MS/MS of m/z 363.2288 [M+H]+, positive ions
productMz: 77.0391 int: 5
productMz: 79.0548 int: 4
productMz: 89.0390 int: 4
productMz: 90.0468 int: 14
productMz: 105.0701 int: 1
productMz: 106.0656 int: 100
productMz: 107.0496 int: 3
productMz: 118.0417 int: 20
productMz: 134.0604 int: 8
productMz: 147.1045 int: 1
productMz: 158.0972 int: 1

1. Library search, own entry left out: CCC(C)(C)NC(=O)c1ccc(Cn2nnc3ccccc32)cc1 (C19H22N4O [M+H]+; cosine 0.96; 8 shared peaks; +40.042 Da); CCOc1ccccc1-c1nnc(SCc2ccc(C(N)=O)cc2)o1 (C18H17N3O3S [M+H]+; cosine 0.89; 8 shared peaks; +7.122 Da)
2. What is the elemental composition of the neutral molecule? C20H30N2O4
3. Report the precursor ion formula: C20H31N2O4+
4. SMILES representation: CC1CN(Cc2ccc(C(=O)NC(C)(C)CCC(=O)O)cc2)CC(C)O1
5. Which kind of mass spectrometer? Bruker timsTOF Pro 2
6. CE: 60 eV
